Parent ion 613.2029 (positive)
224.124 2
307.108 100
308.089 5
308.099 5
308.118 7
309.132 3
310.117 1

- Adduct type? [2M+H]+
- Neutral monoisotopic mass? 306.0980
- Formula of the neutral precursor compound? C16H13F3N2O
- Instrument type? Bruker timsTOF Pro 2
- Collision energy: 20 eV
- CCS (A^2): 247.7
